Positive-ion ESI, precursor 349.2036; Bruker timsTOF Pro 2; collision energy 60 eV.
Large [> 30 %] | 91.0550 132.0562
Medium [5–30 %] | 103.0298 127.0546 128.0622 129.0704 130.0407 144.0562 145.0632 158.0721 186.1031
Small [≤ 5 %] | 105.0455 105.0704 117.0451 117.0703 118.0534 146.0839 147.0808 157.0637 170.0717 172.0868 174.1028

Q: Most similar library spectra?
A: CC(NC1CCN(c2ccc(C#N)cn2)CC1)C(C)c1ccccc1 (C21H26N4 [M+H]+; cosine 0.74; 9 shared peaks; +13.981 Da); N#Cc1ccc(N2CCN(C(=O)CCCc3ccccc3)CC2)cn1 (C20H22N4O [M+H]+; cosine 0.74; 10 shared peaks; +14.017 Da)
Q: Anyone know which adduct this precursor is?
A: [M+H]+
Q: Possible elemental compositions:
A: C15H29ClF4N2 (+2.3 ppm), C21H24N4O (+3.8 ppm), C13H28N6O3S (+5.6 ppm); 32 CHNOPSFCl formulas within 10 ppm
Q: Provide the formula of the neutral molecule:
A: C21H24N4O
Q: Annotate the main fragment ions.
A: 132.0562 C7H6N3+; 129.0704 C10H9+; 91.0550 C7H7+
Q: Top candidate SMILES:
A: N#Cc1ccc(NCC2CCCN2C(=O)CCCc2ccccc2)cn1
Q: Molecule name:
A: 5-({[(2R)-1-(4-phenylbutanoyl)pyrrolidin-2-yl]methyl}amino)pyridine-2-carbonitrile
